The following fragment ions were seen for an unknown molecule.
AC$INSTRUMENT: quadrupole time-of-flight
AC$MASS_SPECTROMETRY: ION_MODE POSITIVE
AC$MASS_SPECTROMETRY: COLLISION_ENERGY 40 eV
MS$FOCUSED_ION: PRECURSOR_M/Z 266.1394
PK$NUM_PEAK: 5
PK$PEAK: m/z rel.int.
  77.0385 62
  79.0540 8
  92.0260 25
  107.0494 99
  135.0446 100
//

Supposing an [M+H]+ ion, M works out to 266.1394 - 1.0073 = 265.1321 Da.
13 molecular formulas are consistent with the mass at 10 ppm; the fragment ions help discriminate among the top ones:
C15H15N5 -2.3 ppm, 66%
C14H19NO4 +2.7 ppm, 100%
C12H16FN5O -6.7 ppm, 100%
C14H20ClN3 -9.2 ppm, 66%
Fragment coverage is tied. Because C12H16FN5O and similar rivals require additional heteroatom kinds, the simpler C14H19NO4 is chosen (+2.7 ppm; RDBE 6).
What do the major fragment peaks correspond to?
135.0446 C8H7O2+, loss of C6H13NO2; methylenedioxybenzyl or methoxybenzoyl
107.0494 C7H7O+, loss of C7H13NO3
92.0260 C6H4O+, loss of C8H16NO3
79.0540 C6H7+, loss of C8H13NO4
77.0385 C6H5+, loss of C8H15NO4; phenyl
Product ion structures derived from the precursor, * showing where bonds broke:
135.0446 *C(=O)c1cccc(OC)c1
107.0494 *c1cccc(OC)c1
92.0260 *Oc1cccc(*)c1
79.0540 *c1cccc(*)c1
We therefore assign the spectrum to CCOC(=O)C(C)N(C)C(=O)c1cccc(OC)c1, a compound of formula C14H19NO4.
